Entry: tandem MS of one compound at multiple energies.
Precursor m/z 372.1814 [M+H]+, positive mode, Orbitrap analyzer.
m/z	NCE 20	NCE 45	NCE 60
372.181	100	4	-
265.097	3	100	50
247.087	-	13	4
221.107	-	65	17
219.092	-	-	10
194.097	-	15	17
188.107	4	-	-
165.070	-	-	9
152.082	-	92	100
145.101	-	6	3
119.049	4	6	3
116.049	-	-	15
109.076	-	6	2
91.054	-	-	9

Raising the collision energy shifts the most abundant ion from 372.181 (C22H22N5O+) to 152.082 (C7H10N3O+).
{"fragments": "247.087 C16H11N2O+; 221.107 C15H13N2+; 219.092 C15H11N2+; 152.082 C7H10N3O+", "formula": "C22H21N5O", "smiles": "CCc1ncn(C)c1NC(=O)c1cc(-c2ccccc2)n(-c2ccccc2)n1"}
